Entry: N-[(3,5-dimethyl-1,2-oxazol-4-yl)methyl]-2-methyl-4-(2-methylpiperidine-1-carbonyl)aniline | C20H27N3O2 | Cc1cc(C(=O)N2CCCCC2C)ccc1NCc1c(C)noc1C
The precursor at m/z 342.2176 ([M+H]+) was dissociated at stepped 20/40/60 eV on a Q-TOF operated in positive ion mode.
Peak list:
m/z,Abundance,annotation
68.0496,15.8,C4H6N+
77.0386,2.5,C6H5+
79.0543,4.0,C6H7+
98.0966,4.2,C6H12N+
105.0575,2.7,C7H7N+
106.0653,14.6,C7H8N+
110.0603,33.5,C6H8NO+
126.0918,8.3,C7H12NO+
134.0605,79.6,C8H8NO+
243.1133,80.0,C14H15N2O2+
342.2178,100.0,C20H28N3O2+
